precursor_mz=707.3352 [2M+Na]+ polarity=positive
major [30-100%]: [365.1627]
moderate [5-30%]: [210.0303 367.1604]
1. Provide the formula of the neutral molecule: C15H26N4O3S
2. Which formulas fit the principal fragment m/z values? 210.0303 C6H9N3NaO2S+
3. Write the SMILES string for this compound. Cc1nc(S(=O)(=O)NCCC(=O)N2CCCCCCC2)cn1C
4. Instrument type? Bruker timsTOF Pro 2
5. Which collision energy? 60 eV
6. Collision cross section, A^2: 257.1
